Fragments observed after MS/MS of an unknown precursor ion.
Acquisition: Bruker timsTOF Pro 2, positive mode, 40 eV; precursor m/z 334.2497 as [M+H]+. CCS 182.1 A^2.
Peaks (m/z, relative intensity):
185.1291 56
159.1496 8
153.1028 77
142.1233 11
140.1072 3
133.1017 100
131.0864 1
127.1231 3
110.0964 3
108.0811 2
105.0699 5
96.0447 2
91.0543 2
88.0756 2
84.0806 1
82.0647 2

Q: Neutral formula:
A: C19H31N3O2
Q: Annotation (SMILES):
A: COCCN1CCC(CNC(=O)NCc2c(C)cc(C)cc2C)C1
